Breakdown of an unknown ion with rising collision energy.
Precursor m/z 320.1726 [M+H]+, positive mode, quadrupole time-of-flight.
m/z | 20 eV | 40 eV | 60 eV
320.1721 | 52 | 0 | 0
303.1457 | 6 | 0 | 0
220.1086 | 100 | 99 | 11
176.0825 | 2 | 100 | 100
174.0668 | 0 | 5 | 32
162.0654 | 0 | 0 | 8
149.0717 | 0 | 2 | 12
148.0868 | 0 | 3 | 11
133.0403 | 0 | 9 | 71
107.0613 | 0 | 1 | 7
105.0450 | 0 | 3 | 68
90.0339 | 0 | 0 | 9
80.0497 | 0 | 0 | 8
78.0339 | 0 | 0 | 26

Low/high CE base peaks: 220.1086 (C11H14N3O2+) / 176.0825 (C9H10N3O+).
Q: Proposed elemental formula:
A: C15H21N5O3
Q: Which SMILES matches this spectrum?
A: Cc1nc(N2CCOCC2)ccc1NC(=O)NC1(C(N)=O)CC1
